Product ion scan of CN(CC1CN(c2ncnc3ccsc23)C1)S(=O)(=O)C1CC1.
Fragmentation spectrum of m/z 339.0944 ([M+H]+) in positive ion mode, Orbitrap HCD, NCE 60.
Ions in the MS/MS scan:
**BIG PEAKS** 164.028 [C7H6N3S+], 190.043 [C9H8N3S+]
**MID-SIZE PEAKS** 137.017 [C6H5N2S+], 158.071, 163.033 [C8H7N2S+], 175.033 [C9H7N2S+], 176.028 [C8H6N3S+], 191.051 [C9H9N3S+]
**SMALL PEAKS** 41.039 [C3H5+], 44.049 [C2H6N+], 136.009 [C6H4N2S+], 148.043 [C5H10NO2S+], 165.035 [C7H7N3S+], 174.025 [C9H6N2S+], 192.059 [C9H10N3S+], 204.059 [C10H10N3S+]
